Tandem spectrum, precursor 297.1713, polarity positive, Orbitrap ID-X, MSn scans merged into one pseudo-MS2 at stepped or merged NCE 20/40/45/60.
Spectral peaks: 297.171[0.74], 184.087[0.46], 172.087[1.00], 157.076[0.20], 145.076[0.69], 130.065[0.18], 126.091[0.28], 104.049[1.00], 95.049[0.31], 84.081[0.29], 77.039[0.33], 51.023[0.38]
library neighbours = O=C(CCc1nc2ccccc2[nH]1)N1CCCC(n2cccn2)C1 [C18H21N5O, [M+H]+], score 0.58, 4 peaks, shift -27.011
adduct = [M+H]+
formula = C17H20N4O
fragments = 184.087 C11H10N3+; 172.087 C10H10N3+; 145.076 C9H9N2+
rdbe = 10
groups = amide, benzene ring, piperidine, pyrimidine
smiles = CC(=O)N1CCC(Nc2cc(-c3ccccc3)ncn2)CC1
name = 1-{4-[(6-phenylpyrimidin-4-yl)amino]piperidin-1-yl}ethan-1-one
